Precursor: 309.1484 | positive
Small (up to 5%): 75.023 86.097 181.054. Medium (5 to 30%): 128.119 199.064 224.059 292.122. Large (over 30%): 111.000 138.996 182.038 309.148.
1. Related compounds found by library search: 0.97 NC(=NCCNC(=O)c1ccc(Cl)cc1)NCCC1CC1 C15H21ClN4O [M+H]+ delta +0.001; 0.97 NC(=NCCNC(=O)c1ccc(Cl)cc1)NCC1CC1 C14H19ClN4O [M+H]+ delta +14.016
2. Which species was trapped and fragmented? [M+H]+
3. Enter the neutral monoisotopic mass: 308.1404
4. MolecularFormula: C15H21ClN4O
5. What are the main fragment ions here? 292.122 C15H19ClN3O+, 182.038 C9H9ClNO+, 138.996 C7H4ClO+, 128.119 C6H14N3+, 111.000 C6H4Cl+
6. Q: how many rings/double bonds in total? 7
7. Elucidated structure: NC(=NCCNC(=O)c1ccc(Cl)cc1)NCC1CCC1
8. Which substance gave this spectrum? N-[2-({amino[(cyclobutylmethyl)amino]methylidene}amino)ethyl]-4-chlorobenzamide
9. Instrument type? Bruker timsTOF Pro 2
10. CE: 20/40/60 eV combined
